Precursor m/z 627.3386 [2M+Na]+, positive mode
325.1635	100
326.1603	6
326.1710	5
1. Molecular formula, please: C16H22N4O2
2. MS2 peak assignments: 325.1635 C16H22N4NaO2+
3. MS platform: Bruker timsTOF Pro 2
4. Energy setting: stepped 20/40/60 eV
5. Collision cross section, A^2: 242.9
